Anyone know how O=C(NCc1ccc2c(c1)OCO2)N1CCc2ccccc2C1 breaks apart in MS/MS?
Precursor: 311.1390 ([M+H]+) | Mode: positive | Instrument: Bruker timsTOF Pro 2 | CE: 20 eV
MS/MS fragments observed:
mz	Relative	ion
134.0970	6	C9H12N+
135.0446	58	C8H7O2+
160.0762	100	C10H10NO+
189.1026	9	C11H13N2O+
311.1391	12	C18H19N2O3+
Ion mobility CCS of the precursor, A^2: 175.4
